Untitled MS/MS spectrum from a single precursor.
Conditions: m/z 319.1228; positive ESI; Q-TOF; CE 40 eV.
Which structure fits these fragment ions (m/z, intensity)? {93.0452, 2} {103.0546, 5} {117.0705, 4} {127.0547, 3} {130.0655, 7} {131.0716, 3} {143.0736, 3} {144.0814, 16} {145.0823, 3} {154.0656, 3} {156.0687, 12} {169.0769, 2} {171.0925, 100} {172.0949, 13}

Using [M+H]+, the arithmetic 319.1228 - 1.0073 gives 318.1155 Da for M.
Formula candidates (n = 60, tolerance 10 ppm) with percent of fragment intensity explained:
C13H12F2N8 +0.7 ppm, 100%
C15H18N4O2S +1.5 ppm, 98%
C10H13F3N8O -2.9 ppm, 100%
Product-ion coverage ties C15H18N4O2S with C13H12F2N8; formula assigned as C15H18N4O2S (+1.5 ppm, RDBE 9).
The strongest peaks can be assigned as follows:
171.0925 C11H11N2+, loss of C4H8N2O2S
156.0687 C10H8N2+, loss of C5H11N2O2S
154.0656 C11H8N+, loss of C4H11N3O2S
103.0546 C8H7+, loss of C7H12N4O2S
The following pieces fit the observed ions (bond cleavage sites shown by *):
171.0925 *C(C)c1cccc(-n2cccn2)c1
156.0687 *C(*)c1cccc(-n2cccn2)c1
103.0546 *c1cccc(C(*)C)c1
What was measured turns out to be CC(NS(=O)(=O)CCCC#N)c1cccc(-n2cccn2)c1, i.e. C15H18N4O2S.
